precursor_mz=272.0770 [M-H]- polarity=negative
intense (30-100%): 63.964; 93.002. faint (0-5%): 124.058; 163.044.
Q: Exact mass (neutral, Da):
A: 273.0835
Q: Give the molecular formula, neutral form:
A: C12H16FNO3S
Q: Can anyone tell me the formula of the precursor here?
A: C12H15FNO3S-
Q: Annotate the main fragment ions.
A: 93.002 C2H5O2S-; 63.964 O2S-
Q: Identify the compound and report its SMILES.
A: CCS(=O)(=O)C(C)C(=O)Nc1cc(F)ccc1C
Q: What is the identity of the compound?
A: 2-(ethanesulfonyl)-N-(5-fluoro-2-methylphenyl)propanamide
Q: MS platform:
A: Bruker timsTOF Pro 2
Q: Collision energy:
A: 60 eV
Q: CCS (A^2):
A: 158.1
